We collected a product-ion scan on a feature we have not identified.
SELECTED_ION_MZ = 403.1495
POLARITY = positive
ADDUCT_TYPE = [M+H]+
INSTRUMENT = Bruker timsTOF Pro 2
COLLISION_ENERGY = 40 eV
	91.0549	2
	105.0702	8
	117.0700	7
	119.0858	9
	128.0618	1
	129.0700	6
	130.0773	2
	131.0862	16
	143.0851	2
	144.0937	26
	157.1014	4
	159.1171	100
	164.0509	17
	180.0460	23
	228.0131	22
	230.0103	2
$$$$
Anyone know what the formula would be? C21H23FN2O3S
Which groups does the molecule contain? lactam, sulfonamide, benzene ring, pyrrolidine, aryl fluoride
Annotation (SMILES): Cc1cccc(C2CCCN2S(=O)(=O)c2cc3c(cc2F)NC(=O)CC3)c1C
